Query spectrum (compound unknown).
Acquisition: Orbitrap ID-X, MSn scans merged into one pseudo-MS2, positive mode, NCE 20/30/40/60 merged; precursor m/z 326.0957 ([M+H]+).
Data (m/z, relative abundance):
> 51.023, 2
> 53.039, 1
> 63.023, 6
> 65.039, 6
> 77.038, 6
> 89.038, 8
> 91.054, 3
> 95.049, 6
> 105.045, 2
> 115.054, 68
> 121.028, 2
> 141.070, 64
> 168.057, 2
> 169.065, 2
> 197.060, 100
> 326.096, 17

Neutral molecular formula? C17H15N3O2S. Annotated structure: c1cc(Oc2ccccc2)ccc1C(=O)Nc1nnc(CC)s1.
